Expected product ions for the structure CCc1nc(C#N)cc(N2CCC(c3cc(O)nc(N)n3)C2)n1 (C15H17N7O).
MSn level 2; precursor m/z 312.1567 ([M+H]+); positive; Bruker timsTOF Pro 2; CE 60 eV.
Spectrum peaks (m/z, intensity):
122.0605=1.00
132.0559=0.76 C7H6N3+
94.0658=0.51
225.1140=0.41
105.0454=0.33 C6H5N2+
161.0824=0.33 C8H9N4+
106.0411=0.32 C5H4N3+
104.0250=0.32 C5H2N3+
